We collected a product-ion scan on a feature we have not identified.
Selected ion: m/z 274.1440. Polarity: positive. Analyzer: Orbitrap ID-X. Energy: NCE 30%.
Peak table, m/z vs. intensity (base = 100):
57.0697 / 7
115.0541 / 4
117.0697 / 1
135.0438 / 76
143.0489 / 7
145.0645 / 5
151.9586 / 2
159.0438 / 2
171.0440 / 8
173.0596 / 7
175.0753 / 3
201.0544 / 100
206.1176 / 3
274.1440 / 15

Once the [M+H]+ adduct is accounted for, M = 274.1440 - 1.0073 = 273.1367 Da.
A 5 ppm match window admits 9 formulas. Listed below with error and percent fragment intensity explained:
C8H21ClFN5O2 -0.2 ppm, 55%
C7H21FN5O3P +0.4 ppm, 99%
C16H19NO3 +0.8 ppm, 99%
C14H21F2NS +1.6 ppm, 48%
Tied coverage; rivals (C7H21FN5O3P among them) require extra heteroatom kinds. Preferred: C16H19NO3, +0.8 ppm, RDBE 8.
Peak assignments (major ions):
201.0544 C12H9O3+, loss of C4H11N
173.0596 C11H9O2+, loss of C5H11NO
171.0440 C11H7O2+, loss of C5H13NO
145.0645 C10H9O+, loss of C6H11NO2
143.0489 C10H7O+, loss of C6H13NO2
135.0438 C8H7O2+, loss of C8H13NO
115.0541 C9H7+, loss of C7H13NO3
57.0697 C4H9+, loss of C12H11NO3; butyl cation
Substructure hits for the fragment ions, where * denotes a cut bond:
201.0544 *C(=O)C=CC=Cc1ccc2c(c1)OCO2
173.0596 *C=CC=Cc1ccc2c(c1)OCO2
171.0440 *C=CC=Cc1ccc2c(c1)OCO2
57.0697 *CC(C)C
Biosynthetic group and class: Shikimates and Phenylpropanoids; Phenylpropanoids (C6-C3)
Identification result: Piperlonguminine (C16H19NO3) with SMILES CC(C)CNC(=O)C=CC=Cc1ccc2c(c1)OCO2.
Be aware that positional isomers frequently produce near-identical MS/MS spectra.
